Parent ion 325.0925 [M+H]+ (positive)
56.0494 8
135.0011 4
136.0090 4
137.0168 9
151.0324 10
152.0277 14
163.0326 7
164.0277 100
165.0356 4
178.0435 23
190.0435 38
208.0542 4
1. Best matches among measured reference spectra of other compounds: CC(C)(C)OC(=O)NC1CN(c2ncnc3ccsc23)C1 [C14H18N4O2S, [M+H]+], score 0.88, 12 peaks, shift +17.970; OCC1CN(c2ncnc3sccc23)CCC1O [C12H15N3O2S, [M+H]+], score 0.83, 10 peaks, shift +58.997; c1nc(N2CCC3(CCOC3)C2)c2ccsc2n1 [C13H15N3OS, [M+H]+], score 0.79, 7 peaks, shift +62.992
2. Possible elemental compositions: C14H14F2N4OS (-1.3 ppm), C8H13F5N4O4 (-1.5 ppm), C15H16O8 (+2.2 ppm), C9H14F6N4S (+2.7 ppm), C11H15F3N4O2S (-4.8 ppm); 36 CHNOPSFCl formulas within 5 ppm
3. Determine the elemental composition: C14H14F2N4OS
4. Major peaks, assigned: 190.0435 C9H8N3S+; 178.0435 C8H8N3S+; 165.0356 C7H7N3S+; 164.0277 C7H6N3S+; 163.0326 C8H7N2S+; 152.0277 C6H6N3S+; 137.0168 C6H5N2S+; 56.0494 C3H6N+
5. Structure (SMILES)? O=C(NC1CN(c2ncnc3ccsc23)C1)C1CC(F)(F)C1
6. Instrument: Orbitrap ID-X
7. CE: NCE 60
